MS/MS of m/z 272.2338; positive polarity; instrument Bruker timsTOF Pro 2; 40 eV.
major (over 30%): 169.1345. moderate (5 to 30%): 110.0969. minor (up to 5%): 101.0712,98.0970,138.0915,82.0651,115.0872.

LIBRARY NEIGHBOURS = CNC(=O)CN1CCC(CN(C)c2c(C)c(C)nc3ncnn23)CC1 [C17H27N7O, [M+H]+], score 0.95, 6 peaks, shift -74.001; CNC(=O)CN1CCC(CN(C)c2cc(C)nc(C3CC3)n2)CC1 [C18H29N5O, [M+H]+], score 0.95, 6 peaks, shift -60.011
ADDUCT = [M+H]+
NEUTRAL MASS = 271.2260
FORMULA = C14H29N3O2
FRAGMENTS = 169.1345 C9H17N2O+, 110.0969 C7H12N+, 101.0712 C4H9N2O+
SMILES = CCC(O)CN(C)CC1CCN(CC(=O)NC)CC1
NAME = 2-[4-({[(2S)-2-hydroxybutyl](methyl)amino}methyl)piperidin-1-yl]-N-methylacetamide
